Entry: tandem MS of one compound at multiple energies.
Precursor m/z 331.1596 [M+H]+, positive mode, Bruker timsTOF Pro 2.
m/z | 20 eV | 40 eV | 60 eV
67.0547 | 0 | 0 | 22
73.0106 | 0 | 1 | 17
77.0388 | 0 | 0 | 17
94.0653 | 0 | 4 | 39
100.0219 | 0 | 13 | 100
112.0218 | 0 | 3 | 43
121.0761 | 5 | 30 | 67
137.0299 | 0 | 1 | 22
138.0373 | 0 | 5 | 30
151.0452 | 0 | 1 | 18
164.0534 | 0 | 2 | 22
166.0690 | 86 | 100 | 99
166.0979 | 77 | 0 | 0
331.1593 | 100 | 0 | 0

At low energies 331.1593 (C17H23N4OS+) dominates the spectrum; 100.0219 (C4H6NS+) does so at high energies.
1. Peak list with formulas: 166.0979 C8H12N3O+; 166.0690 C9H12NS+; 164.0534 C9H10NS+; 151.0452 C8H9NS+; 138.0373 C7H8NS+; 137.0299 C7H7NS+; 121.0761 C7H9N2+; 112.0218 C5H6NS+
2. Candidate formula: C17H22N4OS
3. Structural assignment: Cc1csc(C2(NC(=O)C3CCc4[nH]cnc4C3)CCCC2)n1
4. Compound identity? N-[1-(4-methyl-1,3-thiazol-2-yl)cyclopentyl]-4,5,6,7-tetrahydro-1H-1,3-benzodiazole-5-carboxamide
